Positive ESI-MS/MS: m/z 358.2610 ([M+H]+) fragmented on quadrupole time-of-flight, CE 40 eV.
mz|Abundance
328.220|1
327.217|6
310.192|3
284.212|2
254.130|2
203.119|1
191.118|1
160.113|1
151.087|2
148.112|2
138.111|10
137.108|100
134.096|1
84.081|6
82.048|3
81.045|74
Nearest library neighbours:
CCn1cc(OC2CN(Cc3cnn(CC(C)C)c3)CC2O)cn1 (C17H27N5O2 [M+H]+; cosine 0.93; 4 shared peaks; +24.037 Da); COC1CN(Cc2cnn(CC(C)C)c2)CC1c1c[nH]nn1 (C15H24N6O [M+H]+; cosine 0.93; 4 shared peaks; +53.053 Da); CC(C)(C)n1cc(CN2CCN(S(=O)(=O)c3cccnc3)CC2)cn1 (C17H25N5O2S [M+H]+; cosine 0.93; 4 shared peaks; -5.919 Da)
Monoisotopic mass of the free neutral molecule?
357.2529
Provide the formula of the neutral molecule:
C20H31N5O
Moieties:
amide, tertiary amine, piperidine, pyrazole
Title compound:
N,1-dimethyl-5-(1-{[1-(2-methylpropyl)-1H-pyrazol-4-yl]methyl}piperidin-2-yl)-1H-pyrrole-2-carboxamide
In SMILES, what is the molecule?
CNC(=O)c1ccc(C2CCCCN2Cc2cnn(CC(C)C)c2)n1C
